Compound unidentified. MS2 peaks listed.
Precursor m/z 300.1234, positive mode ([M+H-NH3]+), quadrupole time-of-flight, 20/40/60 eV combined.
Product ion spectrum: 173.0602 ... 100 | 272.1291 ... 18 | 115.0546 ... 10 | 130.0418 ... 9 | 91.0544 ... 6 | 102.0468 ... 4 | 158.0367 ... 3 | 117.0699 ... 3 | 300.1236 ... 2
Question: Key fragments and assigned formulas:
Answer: 272.1291 C16H18NO3+; 173.0602 C11H9O2+; 158.0367 C10H6O2+; 130.0418 C9H6O+; 117.0699 C9H9+; 115.0546 C9H7+; 102.0468 C8H6+; 91.0544 C7H7+
Question: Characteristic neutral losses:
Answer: CO (carbon monoxide) to 272.1291
Question: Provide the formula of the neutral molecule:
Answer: C17H20N2O4
Question: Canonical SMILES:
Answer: CCc1ccc2occ(C(=O)N3CCOC(C)C3C(N)=O)c2c1
